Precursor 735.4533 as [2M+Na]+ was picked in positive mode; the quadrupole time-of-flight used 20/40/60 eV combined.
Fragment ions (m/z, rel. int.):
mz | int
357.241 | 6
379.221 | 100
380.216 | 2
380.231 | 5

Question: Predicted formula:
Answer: C19H28N6O
Question: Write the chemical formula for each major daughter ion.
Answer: 379.221 C19H28N6NaO+
